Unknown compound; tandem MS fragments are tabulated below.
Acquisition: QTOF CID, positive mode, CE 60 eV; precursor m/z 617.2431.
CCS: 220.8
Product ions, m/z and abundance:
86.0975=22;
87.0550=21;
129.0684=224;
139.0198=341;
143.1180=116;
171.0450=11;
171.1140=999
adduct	[2M+H]+
formula	C15H17FN2O4
smiles	CCCN(C(=O)c1c(O)cccc1F)C1CC(=O)N(C)C1=O
